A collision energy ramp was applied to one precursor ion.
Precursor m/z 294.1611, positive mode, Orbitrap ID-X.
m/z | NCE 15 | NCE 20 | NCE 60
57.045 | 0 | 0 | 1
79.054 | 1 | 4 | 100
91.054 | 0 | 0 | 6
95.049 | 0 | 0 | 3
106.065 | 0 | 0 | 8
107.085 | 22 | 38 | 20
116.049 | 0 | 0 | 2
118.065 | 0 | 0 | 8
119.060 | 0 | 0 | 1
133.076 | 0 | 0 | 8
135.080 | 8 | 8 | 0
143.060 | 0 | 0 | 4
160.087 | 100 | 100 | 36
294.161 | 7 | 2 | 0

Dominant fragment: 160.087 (C9H10N3+) at low energy, 79.054 (C6H7+) at high energy.
Question: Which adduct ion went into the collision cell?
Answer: [M+H]+
Question: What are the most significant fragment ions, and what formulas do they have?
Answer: 160.087 C9H10N3+, 107.085 C8H11+, 79.054 C6H7+
Question: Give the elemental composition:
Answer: C18H19N3O
Question: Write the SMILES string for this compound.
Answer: O=C(Nc1[nH]ncc1-c1ccccc1)C1CC2C=CC1CC2
